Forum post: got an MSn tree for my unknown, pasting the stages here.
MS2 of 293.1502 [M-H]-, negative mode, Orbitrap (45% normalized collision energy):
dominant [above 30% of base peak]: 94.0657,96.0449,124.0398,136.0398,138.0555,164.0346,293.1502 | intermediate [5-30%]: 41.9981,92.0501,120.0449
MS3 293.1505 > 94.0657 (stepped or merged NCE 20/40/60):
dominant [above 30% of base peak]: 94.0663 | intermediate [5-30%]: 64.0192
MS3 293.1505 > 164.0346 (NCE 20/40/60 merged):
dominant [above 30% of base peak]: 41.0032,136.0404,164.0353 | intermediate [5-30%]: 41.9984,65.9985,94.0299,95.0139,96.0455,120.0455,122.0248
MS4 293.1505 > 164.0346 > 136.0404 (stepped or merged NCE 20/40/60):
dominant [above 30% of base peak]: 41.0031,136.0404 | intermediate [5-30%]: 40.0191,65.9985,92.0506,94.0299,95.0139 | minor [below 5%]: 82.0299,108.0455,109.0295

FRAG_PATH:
C15H21N2O4- -(C9H13NO4)-> C6H8N-
C15H21N2O4- -(C7H15NO)-> C8H6NO3- -(CO)-> C7H6NO2-
1. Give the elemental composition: C15H22N2O4
2. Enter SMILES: CCC1(NC(=O)Cn2c(C)cc(O)cc2=O)CCOCC1
3. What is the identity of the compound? N-(4-ethyloxan-4-yl)-2-(4-hydroxy-6-methyl-2-oxo-1,2-dihydropyridin-1-yl)acetamide
